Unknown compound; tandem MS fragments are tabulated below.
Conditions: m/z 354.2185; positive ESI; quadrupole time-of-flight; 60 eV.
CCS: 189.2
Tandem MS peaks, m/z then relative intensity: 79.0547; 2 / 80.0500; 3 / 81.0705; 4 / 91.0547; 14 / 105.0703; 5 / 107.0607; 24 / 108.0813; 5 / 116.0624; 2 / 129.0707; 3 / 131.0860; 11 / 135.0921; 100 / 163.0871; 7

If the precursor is [M+H]+, then M = 354.2185 - 1.0073 = 353.2112 Da.
Neutral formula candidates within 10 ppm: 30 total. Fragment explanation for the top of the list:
C18H28FN3O3 -0.7 ppm, 100%
C21H27N3O2 +2.5 ppm, 100%
C14H24FN9O +6.9 ppm, 100%
C18H31N3O2S -7.0 ppm, 100%
Rather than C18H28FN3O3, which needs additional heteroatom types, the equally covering C21H27N3O2 is selected (+2.5 ppm, RDBE 10).
MS2 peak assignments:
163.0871 C9H11N2O+, loss of C12H17NO
135.0921 C8H11N2+, loss of C13H17NO2
131.0860 C10H11+, loss of C11H17N3O2
108.0813 C7H10N+, loss of C14H18N2O2
107.0607 C6H7N2+, loss of C15H21NO2
105.0703 C8H9+, loss of C13H19N3O2
91.0547 C7H7+, loss of C14H21N3O2; benzyl/tropylium
Best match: 1-[2-(2-phenylethyl)morpholin-4-yl]-2-(4,5,6,7-tetrahydro-1H-indazol-3-yl)ethan-1-one (C21H27N3O2), SMILES O=C(Cc1n[nH]c2c1CCCC2)N1CCOC(CCc2ccccc2)C1
